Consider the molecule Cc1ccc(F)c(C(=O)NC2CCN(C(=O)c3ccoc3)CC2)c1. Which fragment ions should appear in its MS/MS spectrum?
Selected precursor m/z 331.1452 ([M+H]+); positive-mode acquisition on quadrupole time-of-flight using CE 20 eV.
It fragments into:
>30%:
95.013 / 137.040 [C8H6FO+] / 178.087 [C10H12NO2+] / 331.146 [C18H20FN2O3+]
5-30%:
84.082 [C5H10N+] / 177.103 [C10H13N2O+]
<5%:
124.040 [C6H6NO2+] / 219.130 [C13H16FN2+]
CCS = 179.1
